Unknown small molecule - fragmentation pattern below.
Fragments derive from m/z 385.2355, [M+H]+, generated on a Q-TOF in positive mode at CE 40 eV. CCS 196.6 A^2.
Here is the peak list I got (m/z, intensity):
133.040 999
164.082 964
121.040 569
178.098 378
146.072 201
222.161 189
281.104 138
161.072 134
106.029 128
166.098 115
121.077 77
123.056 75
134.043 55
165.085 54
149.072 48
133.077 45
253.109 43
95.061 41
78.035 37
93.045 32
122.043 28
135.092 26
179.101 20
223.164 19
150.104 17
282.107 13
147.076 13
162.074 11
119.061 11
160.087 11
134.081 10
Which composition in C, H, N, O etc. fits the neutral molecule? C20H28N6O2
Structure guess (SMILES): CNC(=O)c1cccnc1NCC1CC(=O)N(C(C)(C)C)C1c1cnn(C)c1
